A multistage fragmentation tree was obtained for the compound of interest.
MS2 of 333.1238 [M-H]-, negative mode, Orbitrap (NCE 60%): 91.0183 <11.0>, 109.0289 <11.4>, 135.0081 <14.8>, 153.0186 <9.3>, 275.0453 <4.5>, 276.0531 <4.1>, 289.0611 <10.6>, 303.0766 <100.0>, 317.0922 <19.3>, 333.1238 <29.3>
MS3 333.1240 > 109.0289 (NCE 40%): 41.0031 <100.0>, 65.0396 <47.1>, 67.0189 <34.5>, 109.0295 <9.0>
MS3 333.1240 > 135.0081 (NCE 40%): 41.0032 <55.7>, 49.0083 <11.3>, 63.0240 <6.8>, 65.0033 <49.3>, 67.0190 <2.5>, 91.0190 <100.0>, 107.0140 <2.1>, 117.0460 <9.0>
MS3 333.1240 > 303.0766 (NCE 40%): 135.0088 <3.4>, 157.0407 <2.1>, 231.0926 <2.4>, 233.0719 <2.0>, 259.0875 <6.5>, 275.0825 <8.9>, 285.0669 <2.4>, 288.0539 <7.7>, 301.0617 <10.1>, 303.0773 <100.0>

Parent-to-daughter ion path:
C20H17N2O3- -(C2H6)-> C18H11N2O3-
Give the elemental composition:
C20H18N2O3
Chemotaxonomic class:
Organoheterocyclic compounds > Benzopyrans
Best-matching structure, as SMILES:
c1(O)ccc2c(=O)c(-c3nc4ccccc4n3C)c(C(C)C)oc2c1
